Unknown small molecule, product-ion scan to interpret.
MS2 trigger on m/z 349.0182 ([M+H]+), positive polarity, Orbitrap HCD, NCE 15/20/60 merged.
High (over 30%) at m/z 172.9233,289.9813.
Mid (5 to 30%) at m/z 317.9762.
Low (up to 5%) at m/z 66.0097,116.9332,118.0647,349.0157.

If [M+H]+ is correct, the neutral compound is 349.0182 - 1.0073 = 348.0109 Da.
Elemental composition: C15H13BrN2O3, -0.1 ppm, RDBE 10.
Assigned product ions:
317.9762 C14H9BrNO3+, loss of methylamine (CH5N)
289.9813 C13H9BrNO2+, loss of C2H5NO
172.9233 C5H2BrO2+, loss of C10H12N2O
118.0647 C8H8N+, loss of C7H6BrNO3
116.9332 C3H2Br+, loss of C12H12N2O3
Substructure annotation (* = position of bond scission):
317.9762 *C(=O)C1Cc2ccccc2N1C(=O)c1ccc(Br)o1
289.9813 *C1Cc2ccccc2N1C(=O)c1ccc(Br)o1
172.9233 *C(=O)c1ccc(Br)o1
118.0647 *C1Cc2ccccc2N1*
The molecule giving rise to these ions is O=C(NC)C1Cc2ccccc2N1C(=O)c1ccc(Br)o1 (C15H13BrN2O3).
